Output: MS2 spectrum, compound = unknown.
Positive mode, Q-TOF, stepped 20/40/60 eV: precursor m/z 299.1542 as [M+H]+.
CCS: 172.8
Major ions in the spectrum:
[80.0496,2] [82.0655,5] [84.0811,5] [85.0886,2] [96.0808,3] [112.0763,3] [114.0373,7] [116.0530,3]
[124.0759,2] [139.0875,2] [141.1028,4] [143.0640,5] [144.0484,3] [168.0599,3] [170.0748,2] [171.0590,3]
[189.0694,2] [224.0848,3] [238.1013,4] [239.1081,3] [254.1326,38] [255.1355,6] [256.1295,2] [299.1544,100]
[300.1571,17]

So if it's [M+H]+, the molecule itself is 299.1542 - 1.0073 = 298.1469 Da.
The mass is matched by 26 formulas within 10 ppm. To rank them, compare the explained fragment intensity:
C13H22N4O2S +1.9 ppm, 69%
C11H24FN2O4P +3.9 ppm, 51%
C12H24ClFN2O3 +3.3 ppm, 46%
Chosen: C13H22N4O2S. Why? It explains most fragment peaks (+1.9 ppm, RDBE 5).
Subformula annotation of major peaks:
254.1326 C12H20N3OS+, loss of formamide (or NH3 + CO) (CH3NO)
238.1013 C11H16N3OS+, loss of C2H7NO
224.0848 C10H14N3OS+, loss of C3H9NO
143.0640 C6H11N2S+, loss of C7H12N2O2
141.1028 C7H13N2O+, loss of C6H10N2OS
96.0808 C6H10N+, loss of C7H13N3O2S
84.0811 C5H10N+, loss of C8H13N3O2S; tetrahydropyridinium (piperidine type)
82.0655 C5H8N+, loss of C8H15N3O2S
Fragment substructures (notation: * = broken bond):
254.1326 *C(O)C1CCN(c2nc(C(C)(C)C)ns2)CC1
143.0640 *c1nc(C(C)(C)C)ns1
141.1028 *C(C(N)=O)C1CCN(*)CC1
84.0811 *C1CCN(*)CC1
Structure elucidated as s1nc(C(C)(C)C)nc1N1CCC(C(O)C(N)=O)CC1; its formula is C13H22N4O2S.
